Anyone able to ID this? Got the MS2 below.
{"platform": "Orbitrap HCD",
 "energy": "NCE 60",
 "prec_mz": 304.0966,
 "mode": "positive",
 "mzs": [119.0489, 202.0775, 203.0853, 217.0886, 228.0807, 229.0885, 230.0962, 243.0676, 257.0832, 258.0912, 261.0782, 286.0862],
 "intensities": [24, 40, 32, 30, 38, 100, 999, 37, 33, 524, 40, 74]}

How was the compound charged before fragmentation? [M+H]+. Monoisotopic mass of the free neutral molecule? 303.0895. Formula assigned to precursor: C19H14NO3+. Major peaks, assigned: 286.0862 C19H12NO2+, 261.0782 C17H11NO2+, 258.0912 C18H12NO+, 257.0832 C18H11NO+, 243.0676 C17H9NO+, 230.0962 C17H12N+, 229.0885 C17H11N+, 228.0807 C17H10N+. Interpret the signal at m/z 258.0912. C18H12NO+. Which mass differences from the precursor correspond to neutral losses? H2O (water) to 286.0862, CH2O2 (formic acid (or H2O + CO)) to 258.0912. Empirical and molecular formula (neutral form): C19H13NO3. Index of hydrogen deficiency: 14. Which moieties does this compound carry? carboxylic acid; benzene ring; pyridine; furan. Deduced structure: Cc1ccc2cc(-c3nc4ccccc4cc3C(=O)O)oc2c1.
